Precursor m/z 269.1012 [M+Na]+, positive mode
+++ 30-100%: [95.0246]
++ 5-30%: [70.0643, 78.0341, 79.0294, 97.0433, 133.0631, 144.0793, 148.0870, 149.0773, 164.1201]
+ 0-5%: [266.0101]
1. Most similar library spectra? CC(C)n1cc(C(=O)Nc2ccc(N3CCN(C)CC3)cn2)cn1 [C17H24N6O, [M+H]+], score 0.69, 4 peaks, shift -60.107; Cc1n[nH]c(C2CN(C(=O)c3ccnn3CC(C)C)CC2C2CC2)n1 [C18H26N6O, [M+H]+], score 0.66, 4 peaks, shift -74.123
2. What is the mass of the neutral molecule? 246.1117
3. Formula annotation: C12H14N4O2
4. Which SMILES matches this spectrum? Cc1cc(C2CCCN2C(=O)c2cc[nH]n2)no1
5. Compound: 5-methyl-3-[1-(1H-pyrazole-3-carbonyl)pyrrolidin-2-yl]-1,2-oxazole
6. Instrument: Bruker timsTOF Pro 2
7. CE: 40 eV
8. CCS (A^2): 161.3
